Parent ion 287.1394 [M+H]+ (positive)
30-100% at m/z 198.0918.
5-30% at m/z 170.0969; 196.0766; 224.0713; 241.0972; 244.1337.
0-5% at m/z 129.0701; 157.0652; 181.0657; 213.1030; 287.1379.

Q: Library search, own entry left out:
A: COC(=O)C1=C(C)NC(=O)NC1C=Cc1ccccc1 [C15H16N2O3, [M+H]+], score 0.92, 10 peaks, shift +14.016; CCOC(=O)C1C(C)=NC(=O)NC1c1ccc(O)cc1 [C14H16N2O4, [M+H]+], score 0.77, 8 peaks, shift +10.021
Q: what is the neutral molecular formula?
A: C16H18N2O3
Q: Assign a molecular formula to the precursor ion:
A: C16H19N2O3+
Q: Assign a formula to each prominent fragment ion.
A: 224.0713 C14H10NO2+, 198.0918 C13H12NO+, 170.0969 C12H12N+
Q: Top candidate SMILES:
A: CCOC(=O)C1=C(C)NC(=O)NC1C=Cc1ccccc1
Q: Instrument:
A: Bruker timsTOF Pro 2
Q: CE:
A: 20 eV
Q: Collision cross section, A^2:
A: 176.5
